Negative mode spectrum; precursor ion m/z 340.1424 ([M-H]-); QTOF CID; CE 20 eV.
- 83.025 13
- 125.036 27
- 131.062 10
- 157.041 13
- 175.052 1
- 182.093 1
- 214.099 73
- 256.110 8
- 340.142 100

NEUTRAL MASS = 341.1488
CANDIDATE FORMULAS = C17H19N5O3 (+2.6 ppm), C16H23NO7 (+6.5 ppm), C14H23N5O3S (-7.3 ppm), C10H24N5O6P (+9.5 ppm); 43 CHNOPSFCl formulas within 10 ppm
FORMULA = C17H19N5O3
FRAGMENTS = 214.099 C12H12N3O-, 157.041 C9H5N2O-, 131.062 C8H7N2-, 125.036 C5H5N2O2-, 83.025 C3H3N2O-
GROUPS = amide; benzene ring; morpholine; pyrazole
SMILES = Cc1nnc(C2CN(C(=O)Cc3n[nH]c4ccccc34)CC(C)O2)o1
